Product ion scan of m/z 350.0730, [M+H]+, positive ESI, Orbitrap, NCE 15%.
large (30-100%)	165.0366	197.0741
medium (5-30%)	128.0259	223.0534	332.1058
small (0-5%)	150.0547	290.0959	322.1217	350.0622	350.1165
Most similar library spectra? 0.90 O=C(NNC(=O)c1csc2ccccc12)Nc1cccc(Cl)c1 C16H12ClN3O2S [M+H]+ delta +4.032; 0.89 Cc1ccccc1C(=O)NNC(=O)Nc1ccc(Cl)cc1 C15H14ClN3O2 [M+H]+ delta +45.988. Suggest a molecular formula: C16H16ClN3O2S. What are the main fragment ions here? 223.0534 C10H11N2O2S+, 197.0741 C9H13N2OS+, 165.0366 C9H9OS+.
